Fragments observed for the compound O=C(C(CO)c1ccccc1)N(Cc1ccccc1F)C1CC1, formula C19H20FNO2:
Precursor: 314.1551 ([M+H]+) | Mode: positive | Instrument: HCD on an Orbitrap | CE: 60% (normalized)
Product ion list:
+++ [above 30% of base peak]: 109.044 [C7H6F+]
++ [5-30%]: 103.054 [C8H7+]
+ [below 5%]: 117.069 [C9H9+]	115.054 [C9H7+]	91.054 [C7H7+]	83.029
